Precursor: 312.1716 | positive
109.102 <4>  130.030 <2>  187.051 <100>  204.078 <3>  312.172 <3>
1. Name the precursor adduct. [M+H]+
2. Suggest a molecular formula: C18H21N3O2
3. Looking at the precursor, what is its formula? C18H22N3O2+
4. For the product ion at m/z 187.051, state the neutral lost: C8H15N
5. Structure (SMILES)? Cc1noc(-c2ccccc2C(=O)NC2CC23CCCCC3)n1
6. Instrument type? Bruker timsTOF Pro 2
7. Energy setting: 20 eV
8. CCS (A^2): 176.6
